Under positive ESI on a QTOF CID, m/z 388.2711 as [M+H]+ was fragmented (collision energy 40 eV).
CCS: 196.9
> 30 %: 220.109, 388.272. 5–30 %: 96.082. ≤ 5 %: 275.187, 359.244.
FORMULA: C21H33N5O2
PRECURSOR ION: C21H34N5O2+
GROUPS: amide, secondary amine, piperidine, pyrazole
SMILES: N1CCCC(C2CCN(C(=O)c3cc4n(n3)CC3(CCNCC3)OC4)CC2)C1
